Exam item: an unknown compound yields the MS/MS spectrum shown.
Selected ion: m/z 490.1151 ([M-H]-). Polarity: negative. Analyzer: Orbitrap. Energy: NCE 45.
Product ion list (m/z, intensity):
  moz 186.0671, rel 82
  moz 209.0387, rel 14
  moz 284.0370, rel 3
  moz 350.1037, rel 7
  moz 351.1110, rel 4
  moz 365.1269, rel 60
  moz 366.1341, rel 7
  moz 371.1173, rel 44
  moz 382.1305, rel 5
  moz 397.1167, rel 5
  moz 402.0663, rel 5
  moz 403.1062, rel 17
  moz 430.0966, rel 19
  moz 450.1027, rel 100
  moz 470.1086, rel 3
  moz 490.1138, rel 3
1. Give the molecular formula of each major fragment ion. 470.1086 C22H18F2N5O3S-, 450.1027 C22H17FN5O3S-
2. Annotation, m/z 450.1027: C22H17FN5O3S-
3. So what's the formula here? C22H20F3N5O3S
4. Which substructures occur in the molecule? lactam, sulfone, aniline nitrogen, benzene ring, pyrimidine, trifluoromethyl
5. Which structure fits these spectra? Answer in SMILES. N(c1ccc2c(c1)CCC(=O)N2)c1ncc(C(F)(F)F)c(NCc2cccc(S(C)(=O)=O)c2)n1
